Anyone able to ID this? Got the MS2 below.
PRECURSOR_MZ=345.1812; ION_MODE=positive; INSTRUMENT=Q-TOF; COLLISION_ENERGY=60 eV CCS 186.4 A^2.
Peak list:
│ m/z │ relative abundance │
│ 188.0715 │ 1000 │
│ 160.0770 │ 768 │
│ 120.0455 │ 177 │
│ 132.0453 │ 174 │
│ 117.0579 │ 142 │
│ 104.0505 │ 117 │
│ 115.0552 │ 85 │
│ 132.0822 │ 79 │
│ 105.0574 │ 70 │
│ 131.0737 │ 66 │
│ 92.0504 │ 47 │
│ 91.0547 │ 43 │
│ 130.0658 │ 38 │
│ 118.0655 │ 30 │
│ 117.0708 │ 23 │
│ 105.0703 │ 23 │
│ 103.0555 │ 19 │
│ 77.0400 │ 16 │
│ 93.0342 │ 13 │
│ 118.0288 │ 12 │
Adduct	[M+H]+
Formula	C19H24N2O4
Smiles	O=C(O)CCC1CCCN(C(=O)c2ccc(N3CCCC3=O)cc2)C1
